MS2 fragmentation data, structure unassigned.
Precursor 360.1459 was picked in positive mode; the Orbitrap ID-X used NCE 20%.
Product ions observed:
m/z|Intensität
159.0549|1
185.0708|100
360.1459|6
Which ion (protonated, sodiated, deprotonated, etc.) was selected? [M+H]+. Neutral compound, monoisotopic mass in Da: 359.1382. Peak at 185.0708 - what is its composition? C11H9N2O+. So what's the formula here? C20H17N5O2. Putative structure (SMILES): Cc1c(C(=O)NCc2nccnc2-c2ccco2)cnn1-c1ccccc1.
